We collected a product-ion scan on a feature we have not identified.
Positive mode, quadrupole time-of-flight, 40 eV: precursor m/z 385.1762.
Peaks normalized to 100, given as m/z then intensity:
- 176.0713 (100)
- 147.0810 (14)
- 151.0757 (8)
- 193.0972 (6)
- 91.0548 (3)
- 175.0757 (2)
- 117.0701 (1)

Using [M+H]+, the arithmetic 385.1762 - 1.0073 gives 384.1689 Da for M.
Elemental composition C21H24N2O5 (+1.0 ppm, RDBE 11), picked from 95 formulas within 10 ppm.
Diagnostic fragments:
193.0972 C10H13N2O2+, loss of C11H12O3
176.0713 C10H10NO2+, loss of C11H15NO3
151.0757 C9H11O2+, loss of C12H14N2O3
147.0810 C10H11O+, loss of C11H14N2O4
91.0548 C7H7+, loss of C14H18N2O5
Fragment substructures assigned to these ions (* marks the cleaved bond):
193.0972 *NC(=O)c1cc2c([nH]c1=O)CCCC2
176.0713 *C(=O)c1cc2c([nH]c1=O)CCCC2
147.0810 *CC(*)(C)c1cccc(OC)c1
What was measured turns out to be COc1cccc(C(C)(CC(=O)O)NC(=O)c2cc3c([nH]c2=O)CCCC3)c1, i.e. C21H24N2O5.
